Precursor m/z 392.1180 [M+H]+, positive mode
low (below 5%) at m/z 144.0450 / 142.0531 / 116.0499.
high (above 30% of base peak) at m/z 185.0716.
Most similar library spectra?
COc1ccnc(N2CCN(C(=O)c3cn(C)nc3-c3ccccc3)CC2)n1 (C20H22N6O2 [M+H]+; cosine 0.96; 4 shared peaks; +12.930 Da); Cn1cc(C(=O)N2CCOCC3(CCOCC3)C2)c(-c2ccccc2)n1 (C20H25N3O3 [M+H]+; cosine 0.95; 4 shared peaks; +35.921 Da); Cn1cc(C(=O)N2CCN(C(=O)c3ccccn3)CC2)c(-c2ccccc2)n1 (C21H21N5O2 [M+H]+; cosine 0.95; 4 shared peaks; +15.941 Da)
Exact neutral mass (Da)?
391.1103
Possible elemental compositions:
C20H17N5O2S (+1.1 ppm), C11H18ClN9O5 (-3.1 ppm), C17H16ClF2N7 (-4.2 ppm), C11H20F3N5O5S (-7.7 ppm), C14H22N3O8P (-9.5 ppm); 139 CHNOPSFCl formulas within 10 ppm
Write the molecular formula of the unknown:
C20H17N5O2S
Which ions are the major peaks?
185.0716 C11H9N2O+
Annotated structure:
COc1ccc(-c2nsc(NC(=O)c3cn(C)nc3-c3ccccc3)n2)cc1
Which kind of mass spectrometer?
Bruker timsTOF Pro 2
Collision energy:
40 eV
CCS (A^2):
194.9
